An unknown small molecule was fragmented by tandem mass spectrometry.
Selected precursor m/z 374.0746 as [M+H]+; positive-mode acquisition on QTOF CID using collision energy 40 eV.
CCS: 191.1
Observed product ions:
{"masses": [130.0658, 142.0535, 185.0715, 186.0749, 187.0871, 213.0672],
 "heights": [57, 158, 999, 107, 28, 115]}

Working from [M+H]+: M = 374.0746 - 1.0073 = 373.0673 Da.
153 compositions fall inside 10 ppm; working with C16H15N5O2S2 (+1.6 ppm; RDBE 12).
Fragment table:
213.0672 C12H9N2O2+, loss of C4H7N3S2
185.0715 C11H9N2O+, loss of C5H7N3OS2
142.0535 C9H6N2+, loss of C7H10N3O2S2
We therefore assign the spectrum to CCSc1nnc(NC(=O)c2nn(-c3cccc(C)c3)ccc2=O)s1, a compound of formula C16H15N5O2S2.
